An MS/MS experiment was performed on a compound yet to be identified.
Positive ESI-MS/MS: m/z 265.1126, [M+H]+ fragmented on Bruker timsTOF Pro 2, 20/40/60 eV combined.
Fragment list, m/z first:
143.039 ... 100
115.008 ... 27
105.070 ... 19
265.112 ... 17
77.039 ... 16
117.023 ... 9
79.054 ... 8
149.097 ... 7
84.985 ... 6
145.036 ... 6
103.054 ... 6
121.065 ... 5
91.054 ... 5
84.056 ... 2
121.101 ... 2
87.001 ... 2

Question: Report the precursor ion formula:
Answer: C12H17N4OS+
Question: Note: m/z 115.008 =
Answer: C2H3N4S+
Question: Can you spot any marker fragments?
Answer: 77.039 = phenyl
Question: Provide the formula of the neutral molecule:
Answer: C12H16N4OS
Question: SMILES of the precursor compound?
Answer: Cc1cccc(C)c1OCCSc1nnc(N)[nH]1
Question: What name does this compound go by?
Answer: 5-{[2-(2,6-dimethylphenoxy)ethyl]sulfanyl}-4H-1,2,4-triazol-3-amine
